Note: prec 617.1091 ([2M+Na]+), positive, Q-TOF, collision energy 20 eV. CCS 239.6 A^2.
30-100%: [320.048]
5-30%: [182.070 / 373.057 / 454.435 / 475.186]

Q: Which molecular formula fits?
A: C12H15N3O2S2
Q: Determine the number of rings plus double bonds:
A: 7
